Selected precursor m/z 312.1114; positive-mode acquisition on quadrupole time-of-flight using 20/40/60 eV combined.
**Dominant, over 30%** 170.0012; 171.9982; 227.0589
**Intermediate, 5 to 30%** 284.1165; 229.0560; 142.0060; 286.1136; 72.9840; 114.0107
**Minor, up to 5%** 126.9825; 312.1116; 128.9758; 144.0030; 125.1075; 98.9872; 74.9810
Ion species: [M+H]+
Deduce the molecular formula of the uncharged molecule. C14H18ClN3O3
Can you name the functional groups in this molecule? amide, lactam, methoxy, pyridine, aryl chloride
Give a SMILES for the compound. c1c(C(=O)N2CCCNC(=O)C2CC)cnc(OC)c1Cl
Record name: (3S)-4-(5-chloro-6-methoxypyridine-3-carbonyl)-3-ethyl-1,4-diazepan-2-one
